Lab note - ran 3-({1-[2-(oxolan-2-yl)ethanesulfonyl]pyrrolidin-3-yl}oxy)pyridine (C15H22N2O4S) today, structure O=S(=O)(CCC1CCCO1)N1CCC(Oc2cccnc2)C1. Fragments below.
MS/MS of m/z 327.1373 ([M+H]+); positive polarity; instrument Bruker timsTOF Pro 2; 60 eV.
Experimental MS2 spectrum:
strong (>30%): 96.0445
medium (5-30%): 68.0494 79.0542 81.0699 97.0647
weak (<5%): 77.0384 78.0338
CCS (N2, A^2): 174.9
